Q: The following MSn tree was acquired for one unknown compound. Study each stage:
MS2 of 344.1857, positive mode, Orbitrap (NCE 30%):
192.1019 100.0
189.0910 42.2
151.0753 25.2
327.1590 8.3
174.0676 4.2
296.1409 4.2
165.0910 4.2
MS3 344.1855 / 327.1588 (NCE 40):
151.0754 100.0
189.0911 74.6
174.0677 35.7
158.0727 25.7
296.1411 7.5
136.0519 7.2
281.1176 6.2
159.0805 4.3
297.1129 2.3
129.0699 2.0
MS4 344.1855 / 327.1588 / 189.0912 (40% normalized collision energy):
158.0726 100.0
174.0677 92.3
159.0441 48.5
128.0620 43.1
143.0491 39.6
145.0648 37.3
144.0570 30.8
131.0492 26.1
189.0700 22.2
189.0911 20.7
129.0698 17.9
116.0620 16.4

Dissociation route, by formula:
C20H26NO4+, minus H3N gives C20H23O4+, minus C8H10O2 gives C12H13O2+
Question: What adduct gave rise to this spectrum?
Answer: [M+H]+
Question: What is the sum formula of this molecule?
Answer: C20H25NO4
Question: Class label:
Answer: Isoquinolines and derivatives / Benzylisoquinolines
Question: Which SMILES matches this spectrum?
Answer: c1c(OC)c(OC)cc2c1C(Cc1ccc(OC)c(OC)c1)NCC2
Question: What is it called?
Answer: Tetrahydropapaverine
